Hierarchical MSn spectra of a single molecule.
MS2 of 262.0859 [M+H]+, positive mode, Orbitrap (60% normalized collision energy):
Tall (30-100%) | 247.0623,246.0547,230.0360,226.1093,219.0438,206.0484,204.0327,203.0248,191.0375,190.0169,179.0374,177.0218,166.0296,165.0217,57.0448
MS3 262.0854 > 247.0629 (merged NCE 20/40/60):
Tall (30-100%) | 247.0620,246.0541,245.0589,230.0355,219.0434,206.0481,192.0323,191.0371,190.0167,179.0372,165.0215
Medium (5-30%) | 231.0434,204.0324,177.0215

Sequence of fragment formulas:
C12H13ClN5+ -(CH3)-> C11H10ClN5+
{"formula": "C12H12ClN5", "smiles": "Cn1ncc(-c2nc3cc(Cl)ccc3n2C)c1N"}
